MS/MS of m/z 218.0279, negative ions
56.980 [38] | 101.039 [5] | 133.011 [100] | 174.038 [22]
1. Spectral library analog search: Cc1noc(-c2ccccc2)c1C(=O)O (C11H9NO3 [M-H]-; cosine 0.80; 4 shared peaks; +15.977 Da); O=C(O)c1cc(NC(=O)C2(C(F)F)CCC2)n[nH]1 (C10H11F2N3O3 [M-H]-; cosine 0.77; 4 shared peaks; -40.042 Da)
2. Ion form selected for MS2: [M-H]-
3. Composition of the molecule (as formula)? C11H9NO2S
4. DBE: 8
5. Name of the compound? 2-methyl-4-phenyl-1,3-thiazole-5-carboxylic Acid
6. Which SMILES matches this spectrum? Cc1nc(-c2ccccc2)c(C(=O)O)s1
7. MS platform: Orbitrap ID-X, MSn scans merged into one pseudo-MS2
8. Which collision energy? NCE 15/20/40/60 merged
